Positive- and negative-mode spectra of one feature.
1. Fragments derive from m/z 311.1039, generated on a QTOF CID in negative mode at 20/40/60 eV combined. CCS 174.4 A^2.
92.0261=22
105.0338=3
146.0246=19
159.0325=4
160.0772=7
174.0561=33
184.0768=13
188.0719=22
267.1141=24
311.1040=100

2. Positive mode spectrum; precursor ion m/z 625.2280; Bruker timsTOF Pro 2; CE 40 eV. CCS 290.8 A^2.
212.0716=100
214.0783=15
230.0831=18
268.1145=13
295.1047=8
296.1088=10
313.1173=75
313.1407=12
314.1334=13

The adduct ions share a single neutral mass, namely 312.1112 from 311.1039 as [M-H]-, 312.1104 from 625.2280 as [2M+H]+.
What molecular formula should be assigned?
C17H16N2O4
Determine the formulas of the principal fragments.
from the [M-H]- precursor, 267.1141 C16H15N2O2-, 188.0719 C11H10NO2-, 174.0561 C10H8NO2-, 146.0246 C8H4NO2-, 92.0261 C6H4O-
What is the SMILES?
O=C(NC1(C(=O)O)CC1)c1cccc(OCc2cccnc2)c1
